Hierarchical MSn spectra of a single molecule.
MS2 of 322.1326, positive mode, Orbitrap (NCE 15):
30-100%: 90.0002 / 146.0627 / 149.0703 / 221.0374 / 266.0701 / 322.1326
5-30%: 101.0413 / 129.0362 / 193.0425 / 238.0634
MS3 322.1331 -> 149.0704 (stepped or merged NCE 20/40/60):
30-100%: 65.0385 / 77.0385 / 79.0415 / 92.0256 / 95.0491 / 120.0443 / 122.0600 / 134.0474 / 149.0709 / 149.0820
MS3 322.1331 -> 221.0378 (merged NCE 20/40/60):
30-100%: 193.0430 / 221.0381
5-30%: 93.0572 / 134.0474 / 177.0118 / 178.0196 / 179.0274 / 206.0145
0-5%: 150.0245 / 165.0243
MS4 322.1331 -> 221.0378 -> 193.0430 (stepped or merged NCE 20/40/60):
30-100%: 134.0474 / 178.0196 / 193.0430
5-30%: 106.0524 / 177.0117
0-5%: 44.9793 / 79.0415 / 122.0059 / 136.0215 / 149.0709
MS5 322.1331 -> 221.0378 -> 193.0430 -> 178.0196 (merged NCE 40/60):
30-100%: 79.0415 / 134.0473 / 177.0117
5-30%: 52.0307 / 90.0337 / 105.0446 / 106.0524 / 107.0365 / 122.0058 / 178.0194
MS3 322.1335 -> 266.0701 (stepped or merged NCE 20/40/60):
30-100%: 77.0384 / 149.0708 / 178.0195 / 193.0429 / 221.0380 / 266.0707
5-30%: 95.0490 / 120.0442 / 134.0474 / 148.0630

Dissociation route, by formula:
C14H20N5O2S+ -(C4H8)-> C10H12N5O2S+
How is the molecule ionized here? [M+H]+
Give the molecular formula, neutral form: C14H19N5O2S
Connectivity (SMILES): COc1ccccc1-n1nnnc1SCC(=O)NC(C)(C)C
Record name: N-(tert-butyl)-2-{[1-(2-methoxyphenyl)-1H-tetraazol-5-yl]thio}acetamide
